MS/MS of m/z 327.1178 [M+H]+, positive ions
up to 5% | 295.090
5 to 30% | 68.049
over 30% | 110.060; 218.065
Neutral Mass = 326.1103
Formula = C13H13F3N6O
Smiles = CN(Cc1c(C)noc1C)c1cc(C(F)(F)F)nc2ncnn12
Instrument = Orbitrap ID-X
Collision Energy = NCE 30
